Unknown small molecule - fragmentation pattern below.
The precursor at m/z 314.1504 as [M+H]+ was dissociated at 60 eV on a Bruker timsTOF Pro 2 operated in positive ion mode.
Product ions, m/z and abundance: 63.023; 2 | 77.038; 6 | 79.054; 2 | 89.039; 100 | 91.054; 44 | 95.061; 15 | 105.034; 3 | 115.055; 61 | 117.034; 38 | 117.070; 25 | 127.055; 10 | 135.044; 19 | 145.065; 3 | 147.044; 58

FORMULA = C17H19N3O3
SMILES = Cc1cnn(CC(=O)NCC2(c3ccc4c(c3)OCO4)CC2)c1
